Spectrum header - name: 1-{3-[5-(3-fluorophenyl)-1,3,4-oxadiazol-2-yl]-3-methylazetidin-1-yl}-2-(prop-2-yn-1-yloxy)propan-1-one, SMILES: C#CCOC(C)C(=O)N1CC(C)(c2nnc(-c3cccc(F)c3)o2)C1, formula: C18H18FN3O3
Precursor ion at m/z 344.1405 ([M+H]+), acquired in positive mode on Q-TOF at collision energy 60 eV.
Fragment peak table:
| m/z | rel. int. | ion |
|---|---|---|
| 69.0338 | 8 | C4H5O+ |
| 75.0229 | 11 | C6H3+ |
| 95.0296 | 99 | C6H4F+ |
| 109.0457 | 23 | C7H6F+ |
| 122.0406 | 74 |  |
| 123.0259 | 100 |  |
| 135.0486 | 14 |  |
| 136.0552 | 16 |  |
| 150.0720 | 9 |  |
| 162.0723 | 44 |  |
| 177.0830 | 64 | C10H10FN2+ |
| 205.0775 | 37 | C11H10FN2O+ |
